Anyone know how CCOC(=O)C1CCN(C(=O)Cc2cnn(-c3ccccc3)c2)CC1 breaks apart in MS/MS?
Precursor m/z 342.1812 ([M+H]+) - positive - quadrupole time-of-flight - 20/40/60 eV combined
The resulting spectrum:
Big peaks, 30-100%: 342.1823 157.0771 | Mid-size peaks, 5-30%: 158.1187 112.0767 128.0511 84.0821 | Small peaks, 0-5%: 117.0586
